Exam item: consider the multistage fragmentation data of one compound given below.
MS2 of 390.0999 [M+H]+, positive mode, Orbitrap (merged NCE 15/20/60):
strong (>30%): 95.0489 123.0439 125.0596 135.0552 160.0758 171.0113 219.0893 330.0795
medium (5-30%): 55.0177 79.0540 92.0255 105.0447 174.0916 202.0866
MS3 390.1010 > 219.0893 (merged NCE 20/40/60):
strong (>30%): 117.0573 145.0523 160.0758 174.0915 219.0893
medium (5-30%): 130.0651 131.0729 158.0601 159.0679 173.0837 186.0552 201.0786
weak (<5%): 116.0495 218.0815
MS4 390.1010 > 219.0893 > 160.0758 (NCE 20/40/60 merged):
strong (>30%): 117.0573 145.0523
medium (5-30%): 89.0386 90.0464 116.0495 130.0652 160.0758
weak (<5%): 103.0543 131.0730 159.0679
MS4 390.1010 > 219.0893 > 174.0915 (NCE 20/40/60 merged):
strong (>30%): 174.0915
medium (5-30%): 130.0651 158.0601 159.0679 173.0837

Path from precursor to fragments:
C19H20NO6S+ -(C7H7O3S)-> C12H13NO3+ -(C2H3O2)-> C10H10NO+
C19H20NO6S+ -(C7H7O3S)-> C12H13NO3+ -(CHO2)-> C11H12NO+
Write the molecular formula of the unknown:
C19H19NO6S
Structure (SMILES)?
COc1ccc(S(=O)(=O)n2cc(CCC(=O)O)c3cc(OC)ccc32)cc1
Name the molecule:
Indeglitazar
